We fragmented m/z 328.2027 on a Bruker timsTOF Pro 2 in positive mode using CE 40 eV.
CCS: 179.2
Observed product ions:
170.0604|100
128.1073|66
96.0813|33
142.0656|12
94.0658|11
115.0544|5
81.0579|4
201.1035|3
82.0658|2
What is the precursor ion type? [M+H]+. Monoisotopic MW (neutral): 327.1947. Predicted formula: C19H25N3O2. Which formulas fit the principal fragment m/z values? 170.0604 C11H8NO+, 142.0656 C10H8N+, 128.1073 C7H14NO+, 96.0813 C6H10N+, 94.0658 C6H8N+, 81.0579 C5H7N+. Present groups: amide; methoxy; tertiary amine; benzene ring; pyridine; pyrrolidine. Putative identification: N-{[(2S,4S)-4-methoxy-1-methylpyrrolidin-2-yl]methyl}-N-methyl-2-(quinolin-3-yl)acetamide. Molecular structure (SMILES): COC1CC(CN(C)C(=O)Cc2cnc3ccccc3c2)N(C)C1.
